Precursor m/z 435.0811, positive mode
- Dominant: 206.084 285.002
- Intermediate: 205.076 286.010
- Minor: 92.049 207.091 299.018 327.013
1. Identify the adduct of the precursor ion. [M+H]+
2. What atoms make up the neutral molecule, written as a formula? C22H19BrN4O
3. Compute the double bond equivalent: 15
4. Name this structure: 3-[2-(4-BROMOPHENYL)IMIDAZO[1,2-A]PYRIDIN-3-YL]-N-[(PYRIDIN-3-YL)METHYL]PROPANAMIDE
5. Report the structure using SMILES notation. O=C(CCc1c(-c2ccc(Br)cc2)nc2ccccn12)NCc1cccnc1
6. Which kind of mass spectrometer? Orbitrap ID-X
7. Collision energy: 60% (normalized)
